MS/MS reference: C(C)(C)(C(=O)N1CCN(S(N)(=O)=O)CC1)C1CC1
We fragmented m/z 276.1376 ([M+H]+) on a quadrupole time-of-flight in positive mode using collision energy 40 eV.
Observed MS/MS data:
strong (>30%): 149.0385 83.0855 87.0915 126.0935
medium (5-30%): 85.0762 233.1169
